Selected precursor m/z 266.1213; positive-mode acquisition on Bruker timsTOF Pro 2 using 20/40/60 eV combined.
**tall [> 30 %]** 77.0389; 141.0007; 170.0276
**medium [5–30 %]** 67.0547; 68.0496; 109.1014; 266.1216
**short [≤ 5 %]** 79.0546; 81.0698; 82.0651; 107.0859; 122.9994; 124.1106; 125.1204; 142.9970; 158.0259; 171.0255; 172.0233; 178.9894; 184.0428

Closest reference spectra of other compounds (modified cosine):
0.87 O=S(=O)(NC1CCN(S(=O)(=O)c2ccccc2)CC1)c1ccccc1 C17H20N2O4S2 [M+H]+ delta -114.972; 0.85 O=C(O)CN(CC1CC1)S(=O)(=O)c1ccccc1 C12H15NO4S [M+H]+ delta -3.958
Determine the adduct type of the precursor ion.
[M+H-NH3]+
Predicted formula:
C14H22N2O2S
What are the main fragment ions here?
170.0276 C7H8NO2S+; 141.0007 C6H5O2S+; 77.0389 C6H5+
Substructure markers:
77.0389 = phenyl
Write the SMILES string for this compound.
C(NS(=O)(=O)c1ccccc1)C1(N)CCCCCC1
